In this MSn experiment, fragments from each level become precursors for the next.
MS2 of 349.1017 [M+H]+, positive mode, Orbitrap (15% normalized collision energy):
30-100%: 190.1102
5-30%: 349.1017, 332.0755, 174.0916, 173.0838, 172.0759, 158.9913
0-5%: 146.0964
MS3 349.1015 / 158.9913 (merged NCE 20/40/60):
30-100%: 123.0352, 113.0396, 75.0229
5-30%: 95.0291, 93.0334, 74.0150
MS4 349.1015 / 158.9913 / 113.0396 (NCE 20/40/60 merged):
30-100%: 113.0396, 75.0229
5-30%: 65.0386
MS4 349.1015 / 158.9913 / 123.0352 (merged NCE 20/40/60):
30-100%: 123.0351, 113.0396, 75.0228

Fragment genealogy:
C17H18FN2O3S+, minus C11H14N2O gives C6H4FO2S+
formula: C17H17FN2O3S
smiles: O=C1CCC(NS(=O)(=O)c2ccc(F)cc2)C(c2ccccc2)N1
